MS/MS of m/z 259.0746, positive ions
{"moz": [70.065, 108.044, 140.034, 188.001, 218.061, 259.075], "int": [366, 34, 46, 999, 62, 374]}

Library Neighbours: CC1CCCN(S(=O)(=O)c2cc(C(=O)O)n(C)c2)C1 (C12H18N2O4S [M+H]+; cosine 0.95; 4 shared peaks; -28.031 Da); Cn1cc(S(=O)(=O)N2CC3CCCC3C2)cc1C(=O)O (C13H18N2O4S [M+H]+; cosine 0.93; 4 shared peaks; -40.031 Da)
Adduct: [M+H]+
Candidate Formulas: C10H14N2O4S (-0.4 ppm), C10H11F5O2 (-2.3 ppm), C7H12F2N2O6 (+3.8 ppm), C10H12ClFN4O (-4.0 ppm), C7H15FN2O5S (-4.8 ppm); 16 CHNOPSFCl formulas within 5 ppm
Formula: C10H14N2O4S
Fragments: 188.001 C6H6NO4S+, 108.044 C6H6NO+, 70.065 C4H8N+
Groups: carboxylic acid, sulfonamide, pyrrolidine
Smiles: Cn1cc(S(=O)(=O)N2CCCC2)cc1C(=O)O
Instrument: Orbitrap ID-X
Collision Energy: NCE 20
